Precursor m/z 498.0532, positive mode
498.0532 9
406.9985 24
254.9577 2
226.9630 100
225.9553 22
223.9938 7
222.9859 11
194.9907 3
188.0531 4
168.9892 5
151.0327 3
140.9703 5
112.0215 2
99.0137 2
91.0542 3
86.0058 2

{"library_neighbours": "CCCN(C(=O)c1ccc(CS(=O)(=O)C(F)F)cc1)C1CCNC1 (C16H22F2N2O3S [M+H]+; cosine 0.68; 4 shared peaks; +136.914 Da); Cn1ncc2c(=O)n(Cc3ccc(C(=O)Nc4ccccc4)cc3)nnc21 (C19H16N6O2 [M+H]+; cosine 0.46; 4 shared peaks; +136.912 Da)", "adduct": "[M]+", "formula": "C24H21ClN3OS3+", "precursor_ion": "C24H21ClN3OS3+", "smiles": "C(c1ccccc1)[n+]1ccsc1C=c1sc(=C2Sc3cc(Cl)ccc3N2C)c(=O)n1CC", "instrument": "Orbitrap ID-X", "collision_energy": "merged NCE 20/30/60"}
